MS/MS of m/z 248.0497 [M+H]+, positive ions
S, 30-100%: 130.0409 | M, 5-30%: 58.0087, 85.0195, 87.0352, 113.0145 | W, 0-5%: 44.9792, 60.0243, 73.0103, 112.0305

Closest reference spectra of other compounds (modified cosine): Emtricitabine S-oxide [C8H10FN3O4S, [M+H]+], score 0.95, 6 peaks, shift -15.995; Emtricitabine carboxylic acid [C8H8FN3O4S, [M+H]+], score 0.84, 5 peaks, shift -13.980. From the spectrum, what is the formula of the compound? C8H10FN3O3S. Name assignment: Emtricitabine. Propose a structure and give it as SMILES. Nc1nc(=O)n(C2CSC(CO)O2)cc1F. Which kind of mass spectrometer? Orbitrap ID-X, MSn scans merged into one pseudo-MS2. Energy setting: stepped or merged NCE 15/20/40/60.
